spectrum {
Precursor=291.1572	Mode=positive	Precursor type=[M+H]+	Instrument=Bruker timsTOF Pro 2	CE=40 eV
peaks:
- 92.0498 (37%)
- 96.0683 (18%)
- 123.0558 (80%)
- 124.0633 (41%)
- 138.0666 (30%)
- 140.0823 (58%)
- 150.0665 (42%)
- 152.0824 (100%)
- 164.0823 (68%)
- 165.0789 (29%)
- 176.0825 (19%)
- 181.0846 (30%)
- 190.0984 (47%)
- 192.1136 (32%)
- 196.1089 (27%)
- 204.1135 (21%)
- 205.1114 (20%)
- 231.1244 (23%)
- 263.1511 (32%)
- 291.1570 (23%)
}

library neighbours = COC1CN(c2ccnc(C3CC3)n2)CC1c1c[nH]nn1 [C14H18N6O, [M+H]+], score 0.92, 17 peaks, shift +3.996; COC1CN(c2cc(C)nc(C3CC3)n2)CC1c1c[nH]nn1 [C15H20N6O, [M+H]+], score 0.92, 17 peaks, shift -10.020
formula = C13H18N6O2
smiles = COc1nc(C)cc(N2CC(OC)C(c3c[nH]nn3)C2)n1
